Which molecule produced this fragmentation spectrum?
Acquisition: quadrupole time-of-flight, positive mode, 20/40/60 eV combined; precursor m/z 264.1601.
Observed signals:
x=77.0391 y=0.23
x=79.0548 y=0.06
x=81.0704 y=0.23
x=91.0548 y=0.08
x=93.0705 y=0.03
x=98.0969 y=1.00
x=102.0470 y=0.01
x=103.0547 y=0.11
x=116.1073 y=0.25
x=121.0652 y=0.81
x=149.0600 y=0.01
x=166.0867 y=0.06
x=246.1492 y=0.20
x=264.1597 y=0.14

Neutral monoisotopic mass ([M+H]+): 264.1601 - 1.0073 = 263.1528 Da
Of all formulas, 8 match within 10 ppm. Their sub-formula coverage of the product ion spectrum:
C8H21N7OS 0.0 ppm, 60%
C15H21NO3 +2.6 ppm, 100%
C9H22N5O2P +6.5 ppm, 58%
C8H18FN7O2 +8.4 ppm, 60%
C15H21NO3 (+2.6 ppm, RDBE 6) gives the best fit to the product ions.
Fragment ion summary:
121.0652 C8H9O+, loss of C7H13NO2
116.1073 C6H14NO+, loss of C9H8O2
98.0969 C6H12N+, loss of C9H10O3
81.0704 C6H9+, loss of C9H13NO3
77.0391 C6H5+, loss of C9H17NO3; phenyl
Substructures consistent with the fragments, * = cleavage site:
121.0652 *Cc1ccc(C)c(O)c1
116.1073 *NC1CCCCC1O
98.0969 *NC1CCCCC1*
81.0704 *C1CCCCC1*
Taken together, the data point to Cc1ccc(CC(=O)NC2CCCCC2O)cc1O (C15H21NO3).
